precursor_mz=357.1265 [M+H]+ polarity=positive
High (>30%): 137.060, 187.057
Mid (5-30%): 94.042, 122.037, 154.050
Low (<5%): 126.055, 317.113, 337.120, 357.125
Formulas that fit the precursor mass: C16H18F2N2O5 (+2.4 ppm), C12H22F5O4P (+4.6 ppm), C11H21FN4O6S (+7.4 ppm), C12H14F2N8O3 (+9.9 ppm); 100 CHNOPSFCl formulas within 10 ppm. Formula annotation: C16H18F2N2O5. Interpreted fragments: 187.057 C9H9F2O2+; 154.050 C7H8NO3+; 137.060 C8H9O2+; 122.037 C7H6O2+; 94.042 C6H6O+. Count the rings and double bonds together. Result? 8. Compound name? N-{[4-(difluoromethoxy)-3-methoxyphenyl]methyl}-3-(2,5-dioxopyrrolidin-1-yl)propanamide. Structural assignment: COc1cc(CNC(=O)CCN2C(=O)CCC2=O)ccc1OC(F)F. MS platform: Bruker timsTOF Pro 2. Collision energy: 20/40/60 eV combined. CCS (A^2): 188.6.
